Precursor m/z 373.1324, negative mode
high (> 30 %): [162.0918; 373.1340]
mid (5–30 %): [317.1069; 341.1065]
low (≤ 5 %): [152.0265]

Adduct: [M-H]-
Formula: C20H23ClN2O3
Groups: amide; methoxy; benzene ring; aryl chloride
Name: N-({[2-(4-chlorophenyl)-2-methoxyethyl]carbamoyl}(phenyl)methyl)propanamide
Smiles: CCC(=O)NC(C(=O)NCC(OC)c1ccc(Cl)cc1)c1ccccc1
Instrument: Bruker timsTOF Pro 2
Collision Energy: 20 eV
Ccs: 195.1
